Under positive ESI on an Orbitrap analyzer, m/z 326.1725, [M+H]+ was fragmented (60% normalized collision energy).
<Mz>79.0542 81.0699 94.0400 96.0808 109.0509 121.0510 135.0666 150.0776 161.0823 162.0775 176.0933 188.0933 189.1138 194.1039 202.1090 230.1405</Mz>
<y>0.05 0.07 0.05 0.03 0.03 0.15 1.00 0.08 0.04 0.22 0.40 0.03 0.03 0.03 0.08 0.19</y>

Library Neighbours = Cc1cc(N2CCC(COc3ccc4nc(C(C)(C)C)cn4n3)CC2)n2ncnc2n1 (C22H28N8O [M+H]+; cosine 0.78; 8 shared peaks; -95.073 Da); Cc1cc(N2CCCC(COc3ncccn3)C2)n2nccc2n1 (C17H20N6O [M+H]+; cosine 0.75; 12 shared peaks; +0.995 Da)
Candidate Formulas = C16H19N7O (+0.4 ppm), C13H20FN7O2 (-3.2 ppm), C11H19F4N7 (+4.4 ppm); 17 CHNOPSFCl formulas within 5 ppm
Formula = C16H19N7O
Groups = piperidine; pyrimidine
Smiles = Cc1nnc2c(N3CCCC(COc4ncccn4)C3)nccn12
